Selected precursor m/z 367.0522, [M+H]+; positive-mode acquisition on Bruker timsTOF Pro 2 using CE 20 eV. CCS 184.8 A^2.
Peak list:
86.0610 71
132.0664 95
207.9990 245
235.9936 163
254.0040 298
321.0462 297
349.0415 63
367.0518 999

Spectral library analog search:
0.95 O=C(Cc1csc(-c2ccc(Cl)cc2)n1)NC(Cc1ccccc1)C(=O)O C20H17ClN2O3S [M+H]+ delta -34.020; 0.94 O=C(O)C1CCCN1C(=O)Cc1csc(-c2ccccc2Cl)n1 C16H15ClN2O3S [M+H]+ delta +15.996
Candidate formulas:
C16H15ClN2O4S (+2.2 ppm), C18H13ClF2O4 (-5.8 ppm), C13H10F4N2O6 (-7.0 ppm); 167 CHNOPSFCl formulas within 10 ppm
What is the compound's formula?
C16H15ClN2O4S
Functional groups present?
carboxylic acid, amide, benzene ring, morpholine, thiazole, aryl chloride
Give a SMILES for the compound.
O=C(O)C1COCCN1C(=O)Cc1csc(-c2ccc(Cl)cc2)n1
